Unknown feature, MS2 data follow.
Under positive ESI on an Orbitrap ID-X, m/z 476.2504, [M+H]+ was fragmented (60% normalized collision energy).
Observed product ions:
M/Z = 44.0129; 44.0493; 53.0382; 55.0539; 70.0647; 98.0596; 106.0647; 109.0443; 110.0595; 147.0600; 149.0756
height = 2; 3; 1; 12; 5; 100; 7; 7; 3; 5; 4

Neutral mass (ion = [M+H]+): 476.2504 - 1.0073 = 475.2431 Da.
Searched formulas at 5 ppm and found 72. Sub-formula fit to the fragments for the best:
C19H29F4N9O 0.0 ppm, 100%
C29H31F2N3O -0.8 ppm, 100%
C20H34FN5O7 -2.3 ppm, 100%
Same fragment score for C29H31F2N3O and C19H29F4N9O; reported formula C29H31F2N3O (error -0.8 ppm, RDBE 15).
Interpreting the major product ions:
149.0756 C10H10F+, loss of C19H22FN3O
147.0600 C10H8F+, loss of C19H24FN3O
109.0443 C7H6F+, loss of C22H26FN3O; fluorobenzyl
106.0647 C7H8N+, loss of C22H24F2N2O
98.0596 C5H8NO+, loss of C24H24F2N2
70.0647 C4H8N+, loss of C25H24F2N2O
55.0539 C4H7+, loss of C25H25F2N3O
For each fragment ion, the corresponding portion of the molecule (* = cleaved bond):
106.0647 *CN(*)c1ccccc1
Identified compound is Fluspirilene; C29H31F2N3O; O=C1NCN(c2ccccc2)C12CCN(CCCC(c1ccc(F)cc1)c1ccc(F)cc1)CC2
A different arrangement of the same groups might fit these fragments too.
